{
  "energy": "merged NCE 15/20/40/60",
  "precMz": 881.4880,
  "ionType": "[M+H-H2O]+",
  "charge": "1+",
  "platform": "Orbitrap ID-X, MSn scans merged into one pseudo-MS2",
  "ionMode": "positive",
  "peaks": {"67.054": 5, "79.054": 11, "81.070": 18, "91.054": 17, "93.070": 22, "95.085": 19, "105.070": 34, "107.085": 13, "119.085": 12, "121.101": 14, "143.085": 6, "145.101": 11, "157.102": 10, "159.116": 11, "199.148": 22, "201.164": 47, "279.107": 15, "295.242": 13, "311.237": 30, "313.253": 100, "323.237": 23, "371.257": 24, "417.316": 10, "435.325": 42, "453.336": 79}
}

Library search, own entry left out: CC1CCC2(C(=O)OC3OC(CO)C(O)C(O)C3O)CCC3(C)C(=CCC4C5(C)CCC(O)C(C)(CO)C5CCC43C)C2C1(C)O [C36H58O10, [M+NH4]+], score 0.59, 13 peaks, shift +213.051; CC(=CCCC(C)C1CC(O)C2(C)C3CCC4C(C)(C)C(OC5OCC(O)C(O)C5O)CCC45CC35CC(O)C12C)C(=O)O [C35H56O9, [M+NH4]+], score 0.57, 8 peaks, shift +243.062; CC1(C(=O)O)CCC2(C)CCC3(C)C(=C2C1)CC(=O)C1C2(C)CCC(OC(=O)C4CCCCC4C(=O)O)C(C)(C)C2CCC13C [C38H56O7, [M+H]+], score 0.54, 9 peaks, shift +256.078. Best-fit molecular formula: C46H74O17. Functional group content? aldehyde; alcohol; glycoside; steroid-type tetracycle. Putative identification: Gypenoside A. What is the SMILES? CC(C)=CC1CC(O)(C2CCC3(C)C2CCC2C4(C=O)CCC(OC5OCC(O)C(OC6OCC(O)C(O)C6O)C5OC5OC(C)C(O)C(O)C5O)C(C)(C)C4CCC23C)C(O)O1.
